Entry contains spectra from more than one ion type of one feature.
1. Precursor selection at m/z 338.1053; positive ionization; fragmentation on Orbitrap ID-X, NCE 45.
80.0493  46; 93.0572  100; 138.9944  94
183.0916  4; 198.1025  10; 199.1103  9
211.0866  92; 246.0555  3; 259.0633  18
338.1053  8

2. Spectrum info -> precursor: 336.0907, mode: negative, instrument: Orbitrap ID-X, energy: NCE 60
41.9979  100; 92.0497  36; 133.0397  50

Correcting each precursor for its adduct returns 337.0980 from 338.1053 as [M+H]+; 337.0980 from 336.0907 as [M-H]-.
- Molecular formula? C19H16ClN3O
- Fragment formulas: from the [M-H]- precursor, 41.9979 CNO-
- Enter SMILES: O=C(Nc1cccc(NCc2ccncc2)c1)c1ccccc1Cl
